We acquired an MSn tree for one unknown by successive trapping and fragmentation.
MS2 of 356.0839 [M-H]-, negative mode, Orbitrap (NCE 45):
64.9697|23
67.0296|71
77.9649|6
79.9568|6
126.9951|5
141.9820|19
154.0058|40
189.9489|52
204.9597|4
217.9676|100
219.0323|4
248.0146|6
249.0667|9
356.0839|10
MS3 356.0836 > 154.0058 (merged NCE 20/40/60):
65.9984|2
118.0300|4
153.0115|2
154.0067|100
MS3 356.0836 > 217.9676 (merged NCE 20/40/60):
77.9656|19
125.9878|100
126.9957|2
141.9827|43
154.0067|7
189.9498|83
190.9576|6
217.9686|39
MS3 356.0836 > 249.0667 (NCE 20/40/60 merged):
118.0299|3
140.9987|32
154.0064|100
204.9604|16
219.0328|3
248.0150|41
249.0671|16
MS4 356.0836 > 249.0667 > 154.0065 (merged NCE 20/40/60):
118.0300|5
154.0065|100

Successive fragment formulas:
C15H19ClN3O3S- -(C8H14N2)-> C7H5ClNO3S-
formula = C15H20ClN3O3S
smiles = CCCOc1cc(S(=O)(=O)NCCCn2ccnc2)ccc1Cl
